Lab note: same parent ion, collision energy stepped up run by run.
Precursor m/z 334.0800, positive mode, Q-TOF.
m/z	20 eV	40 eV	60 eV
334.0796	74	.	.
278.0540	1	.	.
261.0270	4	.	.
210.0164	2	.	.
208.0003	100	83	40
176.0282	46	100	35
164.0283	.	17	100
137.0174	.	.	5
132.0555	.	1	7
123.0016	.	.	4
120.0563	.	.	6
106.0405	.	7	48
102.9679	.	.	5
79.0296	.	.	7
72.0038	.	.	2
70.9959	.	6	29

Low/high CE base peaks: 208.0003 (C8H6N3S2+) / 164.0283 (C7H6N3S+).
- What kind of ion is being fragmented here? [M+H]+
- Give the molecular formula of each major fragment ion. 208.0003 C8H6N3S2+, 176.0282 C8H6N3S+, 164.0283 C7H6N3S+, 70.9959 C3H3S+
- Write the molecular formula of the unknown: C14H15N5OS2
- Best-matching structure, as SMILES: CCc1nnc(C(C)SCc2csc(-c3ncccn3)n2)o1
- Structure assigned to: 2-[4-({[1-(5-ethyl-1,3,4-oxadiazol-2-yl)ethyl]sulfanyl}methyl)-1,3-thiazol-2-yl]pyrimidine
